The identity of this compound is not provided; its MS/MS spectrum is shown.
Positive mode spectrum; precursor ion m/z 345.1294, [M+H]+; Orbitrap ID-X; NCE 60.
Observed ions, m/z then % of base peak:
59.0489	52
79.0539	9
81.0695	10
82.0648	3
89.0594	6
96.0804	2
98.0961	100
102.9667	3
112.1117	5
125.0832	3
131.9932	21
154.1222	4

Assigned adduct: [M+H]+. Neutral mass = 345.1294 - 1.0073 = 344.1221 Da.
Mass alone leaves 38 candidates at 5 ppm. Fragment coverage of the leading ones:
C9H25N6O2PS2 +0.9 ppm, 100%
C11H20F3N4O3P -1.1 ppm, 99%
C15H24N2O3S2 -2.1 ppm, 100%
C14H19F2N4O2P +2.2 ppm, 99%
C13H24ClF2N2O2P -3.1 ppm, 99%
Equal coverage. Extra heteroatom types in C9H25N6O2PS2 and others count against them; C15H24N2O3S2 stands (-2.1 ppm, RDBE 5).
Observed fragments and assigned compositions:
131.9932 C4H6NS2+, loss of C11H19NO3
112.1117 C7H14N+, loss of C8H11NO3S2
98.0961 C6H12N+, loss of C9H13NO3S2
89.0594 C4H9O2+, loss of C11H16N2OS2
81.0695 C6H9+, loss of C9H16N2O3S2
79.0539 C6H7+, loss of C9H18N2O3S2
59.0489 C3H7O+, loss of C12H18N2O2S2
Substructure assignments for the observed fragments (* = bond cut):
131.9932 *Sc1nc(C)cs1
98.0961 *CC1CCN(*)CC1
89.0594 *C(COC)OC
Output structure COCC(OC)C(=O)N1CCC(CSc2nc(C)cs2)CC1, formula C15H24N2O3S2.
